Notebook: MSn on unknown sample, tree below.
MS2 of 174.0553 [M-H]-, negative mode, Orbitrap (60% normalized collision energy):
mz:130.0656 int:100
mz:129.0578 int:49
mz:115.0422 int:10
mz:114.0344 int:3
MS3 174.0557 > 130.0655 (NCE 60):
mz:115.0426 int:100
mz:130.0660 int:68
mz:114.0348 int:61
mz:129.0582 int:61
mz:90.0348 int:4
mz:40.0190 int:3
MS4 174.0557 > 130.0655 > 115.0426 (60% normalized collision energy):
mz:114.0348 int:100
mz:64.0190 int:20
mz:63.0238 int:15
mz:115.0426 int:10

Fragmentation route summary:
C10H8NO2- -(CO2)-> C9H8N- -(CH3)-> C8H5N-
FORMULA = C10H9NO2
SMILES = Cc1cccc2[nH]c(C(=O)O)cc12
